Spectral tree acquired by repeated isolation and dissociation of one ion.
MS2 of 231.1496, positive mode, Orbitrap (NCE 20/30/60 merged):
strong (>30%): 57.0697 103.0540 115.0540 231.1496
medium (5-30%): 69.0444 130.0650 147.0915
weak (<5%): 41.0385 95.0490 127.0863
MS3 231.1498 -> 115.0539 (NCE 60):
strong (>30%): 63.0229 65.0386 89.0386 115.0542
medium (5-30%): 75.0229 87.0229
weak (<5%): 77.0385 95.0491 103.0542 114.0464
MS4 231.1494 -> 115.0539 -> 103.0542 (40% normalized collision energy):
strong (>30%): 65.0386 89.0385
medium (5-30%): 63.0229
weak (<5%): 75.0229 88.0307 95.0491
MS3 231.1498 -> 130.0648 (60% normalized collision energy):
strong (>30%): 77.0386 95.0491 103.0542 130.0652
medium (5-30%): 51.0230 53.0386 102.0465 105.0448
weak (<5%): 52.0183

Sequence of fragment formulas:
C14H19N2O+ -(C5H12N2O)-> C9H7+ -(C)-> C8H7+
C14H19N2O+ -(C5H11NO)-> C9H8N+
1. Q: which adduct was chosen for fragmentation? [M+H]+
2. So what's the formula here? C14H18N2O
3. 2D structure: CC(C)(C)C(=O)N1N=CCC1c1ccccc1
